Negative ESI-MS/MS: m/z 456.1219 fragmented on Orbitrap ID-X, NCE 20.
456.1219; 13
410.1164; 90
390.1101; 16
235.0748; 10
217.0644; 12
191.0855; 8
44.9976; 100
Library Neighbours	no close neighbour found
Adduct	[M+HCOO]-
Candidate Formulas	C16H21F4N3O3S (-0.7 ppm), C17H25F3NO3PS (-1.9 ppm), C15H20F3N3O7 (-4.0 ppm); 90 CHNOPSFCl formulas within 5 ppm
Formula	C16H21F4N3O3S
Precursor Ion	C17H22F4N3O5S-
Smiles	CCS(=O)(=O)N1CCC(NC(=O)NCc2ccc(F)cc2C(F)(F)F)CC1
